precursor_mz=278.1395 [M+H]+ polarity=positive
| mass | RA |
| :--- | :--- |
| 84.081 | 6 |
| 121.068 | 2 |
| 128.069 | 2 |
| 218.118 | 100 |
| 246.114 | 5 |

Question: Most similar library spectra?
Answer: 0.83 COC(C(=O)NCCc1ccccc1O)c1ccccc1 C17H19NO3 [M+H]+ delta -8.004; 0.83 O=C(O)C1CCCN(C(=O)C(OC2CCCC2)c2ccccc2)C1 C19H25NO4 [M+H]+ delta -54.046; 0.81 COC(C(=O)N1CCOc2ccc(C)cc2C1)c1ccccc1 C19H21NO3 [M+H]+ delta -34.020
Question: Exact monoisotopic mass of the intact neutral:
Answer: 277.1314
Question: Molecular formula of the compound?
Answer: C15H19NO4
Question: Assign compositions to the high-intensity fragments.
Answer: 246.114 C14H16NO3+; 218.118 C13H16NO2+; 84.081 C5H10N+
Question: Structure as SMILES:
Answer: COC(C(=O)N1CCCCC1C(=O)O)c1ccccc1
Question: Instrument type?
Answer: Bruker timsTOF Pro 2
Question: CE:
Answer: 20 eV
Question: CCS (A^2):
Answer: 157.7
